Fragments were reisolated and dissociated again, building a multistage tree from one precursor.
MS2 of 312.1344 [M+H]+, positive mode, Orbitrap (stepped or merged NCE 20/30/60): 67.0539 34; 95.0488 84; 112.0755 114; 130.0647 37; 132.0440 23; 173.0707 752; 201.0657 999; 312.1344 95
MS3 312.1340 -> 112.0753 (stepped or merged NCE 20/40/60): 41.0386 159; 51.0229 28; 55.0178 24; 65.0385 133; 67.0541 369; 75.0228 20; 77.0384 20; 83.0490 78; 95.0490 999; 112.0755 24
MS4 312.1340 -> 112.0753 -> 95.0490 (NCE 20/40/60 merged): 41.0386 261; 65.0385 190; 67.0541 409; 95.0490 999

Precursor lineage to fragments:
C17H18N3O3+ -(C11H8N2O2)-> C6H10NO+ -(H3N)-> C6H7O+
FORMULA: C17H17N3O3
SMILES: O=C(CCc1nc(=O)c2ccccc2[nH]1)NCCc1ccco1
